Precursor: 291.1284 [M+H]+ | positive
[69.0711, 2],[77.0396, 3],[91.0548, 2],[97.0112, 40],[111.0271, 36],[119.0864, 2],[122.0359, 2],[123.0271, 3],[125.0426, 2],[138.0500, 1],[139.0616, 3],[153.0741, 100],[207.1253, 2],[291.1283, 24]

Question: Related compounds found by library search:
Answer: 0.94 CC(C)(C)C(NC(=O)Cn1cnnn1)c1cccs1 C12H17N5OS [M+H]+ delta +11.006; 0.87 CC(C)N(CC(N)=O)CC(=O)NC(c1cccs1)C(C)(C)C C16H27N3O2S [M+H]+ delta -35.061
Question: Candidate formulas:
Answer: C15H24Cl2O (+2.4 ppm), C14H18N4OS (+3.4 ppm), C8H20F2N4O3S (-4.5 ppm), C12H20FN2O3P (+5.4 ppm), C11H16F2N4O3 (+7.2 ppm); 29 CHNOPSFCl formulas within 10 ppm
Question: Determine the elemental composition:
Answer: C14H18N4OS
Question: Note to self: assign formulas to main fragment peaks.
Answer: 153.0741 C9H13S+; 97.0112 C5H5S+
Question: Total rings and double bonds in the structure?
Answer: 8
Question: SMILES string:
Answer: CC(C)(C)C(NC(=O)c1cncnc1N)c1cccs1
Question: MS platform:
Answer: Bruker timsTOF Pro 2
Question: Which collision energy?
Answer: stepped 20/40/60 eV
Question: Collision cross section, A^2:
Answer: 171.7
